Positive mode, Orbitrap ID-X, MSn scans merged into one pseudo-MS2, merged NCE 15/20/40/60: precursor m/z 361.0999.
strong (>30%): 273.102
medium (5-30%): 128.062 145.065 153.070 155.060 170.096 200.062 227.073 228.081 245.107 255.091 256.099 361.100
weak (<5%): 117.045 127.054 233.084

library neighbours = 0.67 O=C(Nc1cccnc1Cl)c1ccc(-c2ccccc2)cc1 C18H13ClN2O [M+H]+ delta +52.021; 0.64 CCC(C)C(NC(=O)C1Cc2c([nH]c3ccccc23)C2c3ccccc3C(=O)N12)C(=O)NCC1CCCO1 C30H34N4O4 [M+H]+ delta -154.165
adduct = [M+H]+
neutral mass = 360.0932
candidate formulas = C16H17ClN6S (+0.6 ppm), C21H16N2O2S (-1.7 ppm), C10H13FN8O6 (-4.4 ppm); 62 CHNOPSFCl formulas within 5 ppm
formula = C21H16N2O2S
smiles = CC1SC2(C(=O)Nc3ccccc32)N(c2ccc3ccccc3c2)C1=O
name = 5'-methyl-3'-(2-naphthyl)-1,3-dihydrospiro(2H-indole-3,2'-[1,3]-thiazolidine)-2,4'-dione
